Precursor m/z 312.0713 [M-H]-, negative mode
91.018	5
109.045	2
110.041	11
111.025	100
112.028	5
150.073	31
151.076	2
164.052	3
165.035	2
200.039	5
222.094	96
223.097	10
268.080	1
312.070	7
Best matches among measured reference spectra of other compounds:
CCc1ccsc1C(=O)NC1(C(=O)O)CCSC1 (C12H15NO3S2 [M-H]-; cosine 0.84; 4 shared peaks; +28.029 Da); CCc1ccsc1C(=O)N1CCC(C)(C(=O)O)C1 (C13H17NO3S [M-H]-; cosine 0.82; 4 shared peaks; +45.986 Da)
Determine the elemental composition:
C14H16FNO4S
Which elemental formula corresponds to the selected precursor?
C14H15FNO4S-
Annotation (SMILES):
c1cc(F)cc(OC(C)C(=O)NC2(C(=O)O)CCSC2)c1
Which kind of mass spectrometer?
Bruker timsTOF Pro 2
CE:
stepped 20/40/60 eV
Collision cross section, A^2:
183.2
